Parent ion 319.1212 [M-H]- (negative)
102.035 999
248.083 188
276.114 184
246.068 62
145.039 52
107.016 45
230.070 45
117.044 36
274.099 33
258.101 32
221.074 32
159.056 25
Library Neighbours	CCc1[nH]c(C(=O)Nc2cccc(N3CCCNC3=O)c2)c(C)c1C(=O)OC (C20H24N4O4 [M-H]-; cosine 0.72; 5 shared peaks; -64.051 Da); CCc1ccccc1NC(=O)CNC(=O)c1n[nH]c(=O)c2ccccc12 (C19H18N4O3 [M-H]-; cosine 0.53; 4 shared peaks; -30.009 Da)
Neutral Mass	320.1273
Candidate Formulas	C12H22Cl2N6 (+0.6 ppm), C16H21N2O3P (-1.6 ppm), C17H21ClN2O2 (-2.1 ppm), C18H16N4O2 (+3.6 ppm), C12H24ClF3N2S (-5.0 ppm); 51 CHNOPSFCl formulas within 10 ppm
Formula	C18H16N4O2
Smiles	N#Cc1ccc(C(=O)Nc2ccccc2CN2CCNC2=O)cc1
Instrument	Bruker timsTOF Pro 2
Collision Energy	40 eV
Ccs	177.3
